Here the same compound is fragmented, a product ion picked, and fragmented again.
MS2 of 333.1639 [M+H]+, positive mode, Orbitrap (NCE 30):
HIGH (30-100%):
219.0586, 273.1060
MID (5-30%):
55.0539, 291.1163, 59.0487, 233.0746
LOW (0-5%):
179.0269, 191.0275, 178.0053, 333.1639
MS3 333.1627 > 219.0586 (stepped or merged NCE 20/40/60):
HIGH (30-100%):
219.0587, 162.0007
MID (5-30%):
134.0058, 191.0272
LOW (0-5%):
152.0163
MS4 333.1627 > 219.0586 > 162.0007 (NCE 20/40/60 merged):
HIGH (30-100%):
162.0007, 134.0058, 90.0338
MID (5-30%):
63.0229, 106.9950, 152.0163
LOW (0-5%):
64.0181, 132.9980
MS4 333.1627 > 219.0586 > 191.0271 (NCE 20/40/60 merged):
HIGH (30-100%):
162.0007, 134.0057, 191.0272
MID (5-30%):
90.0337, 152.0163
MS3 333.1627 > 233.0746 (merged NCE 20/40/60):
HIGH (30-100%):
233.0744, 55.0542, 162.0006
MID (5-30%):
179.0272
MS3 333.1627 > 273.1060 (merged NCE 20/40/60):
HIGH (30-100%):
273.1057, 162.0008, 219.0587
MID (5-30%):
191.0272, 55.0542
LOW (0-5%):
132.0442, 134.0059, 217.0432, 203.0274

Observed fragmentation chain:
C18H25N2O2S+ -(C7H14O)-> C11H11N2OS+ -(C3H7N)-> C8H4NOS+
C18H25N2O2S+ -(C7H14O)-> C11H11N2OS+ -(C2H4)-> C9H7N2OS+
C18H25N2O2S+ -(C6H12O)-> C12H13N2OS+
C18H25N2O2S+ -(C3H8O)-> C15H17N2OS+
Molecular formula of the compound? C18H24N2O2S. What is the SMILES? C1c2sc(NC(=O)C3CCCO3)c(C#N)c2CCC1C(C)(C)C. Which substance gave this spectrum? N-(6-tert-butyl-3-cyano-4,5,6,7-tetrahydro-1-benzothien-2-yl)tetrahydro-2-furancarboxamide.
